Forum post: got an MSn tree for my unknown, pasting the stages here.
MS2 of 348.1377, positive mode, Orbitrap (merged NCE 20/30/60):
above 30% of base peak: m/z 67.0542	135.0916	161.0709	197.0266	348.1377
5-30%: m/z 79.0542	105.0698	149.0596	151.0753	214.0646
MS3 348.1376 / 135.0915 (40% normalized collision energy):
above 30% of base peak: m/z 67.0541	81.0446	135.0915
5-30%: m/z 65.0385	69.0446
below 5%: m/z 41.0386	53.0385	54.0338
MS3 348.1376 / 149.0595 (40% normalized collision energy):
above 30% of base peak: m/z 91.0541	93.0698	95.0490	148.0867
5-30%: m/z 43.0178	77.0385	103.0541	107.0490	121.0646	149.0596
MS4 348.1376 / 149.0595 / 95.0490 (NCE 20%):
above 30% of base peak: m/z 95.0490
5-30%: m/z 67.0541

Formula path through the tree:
C17H22N3O3S+, minus C9H11NO3S gives C8H11N2+
Q: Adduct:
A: [M+H]+
Q: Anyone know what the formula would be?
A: C17H21N3O3S
Q: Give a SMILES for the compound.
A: CC1Cc2cc(S(=O)(=O)NC3CC(Cn4cccn4)C3)ccc2O1
